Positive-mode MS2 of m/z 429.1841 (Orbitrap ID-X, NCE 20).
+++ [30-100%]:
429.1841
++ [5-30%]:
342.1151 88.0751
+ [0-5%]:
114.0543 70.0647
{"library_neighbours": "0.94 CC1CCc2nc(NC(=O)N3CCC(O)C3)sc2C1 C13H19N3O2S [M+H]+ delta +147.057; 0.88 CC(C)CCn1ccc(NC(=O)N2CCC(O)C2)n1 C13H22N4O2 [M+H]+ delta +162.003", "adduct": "[M+H]+", "neutral_mass": "428.1772", "formula": "C21H22F2N6O2", "fragments": "88.0751 C4H10NO+", "class": "Phenylpyrrolidines", "name": "Larotrectinib", "smiles": "O=C(Nc1cnn2ccc(N3CCCC3c3cc(F)ccc3F)nc12)N1CCC(O)C1"}
